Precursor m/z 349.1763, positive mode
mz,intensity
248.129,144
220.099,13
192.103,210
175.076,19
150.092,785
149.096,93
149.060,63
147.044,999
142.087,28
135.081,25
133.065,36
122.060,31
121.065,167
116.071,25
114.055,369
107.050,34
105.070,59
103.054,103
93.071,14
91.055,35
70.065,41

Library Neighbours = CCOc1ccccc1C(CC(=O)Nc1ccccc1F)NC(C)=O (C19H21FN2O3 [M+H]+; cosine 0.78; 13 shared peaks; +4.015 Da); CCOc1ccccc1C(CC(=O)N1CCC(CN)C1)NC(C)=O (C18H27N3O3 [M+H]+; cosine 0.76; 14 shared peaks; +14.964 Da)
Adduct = [M+H]+
Candidate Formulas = C18H30ClFOS (+0.1 ppm), C18H24N2O5 (+1.4 ppm), C11H22ClFN10 (-3.2 ppm), C21H26F2S (-9.5 ppm); 55 CHNOPSFCl formulas within 10 ppm
Formula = C18H24N2O5
Fragments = 248.129 C14H18NO3+; 192.103 C11H14NO2+; 150.092 C9H12NO+; 149.096 C10H13O+; 147.044 C9H7O2+; 121.065 C8H9O+; 114.055 C5H8NO2+; 103.054 C8H7+
Diagnostic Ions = 70.065 = pyrrolinium (proline/pyrrolidine immonium)
Groups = carboxylic acid, amide, benzene ring, pyrrolidine
Smiles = CCOc1ccccc1C(CC(=O)N1CCCC1C(=O)O)NC(C)=O
Instrument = Bruker timsTOF Pro 2
Collision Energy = 40 eV
Ccs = 182.3
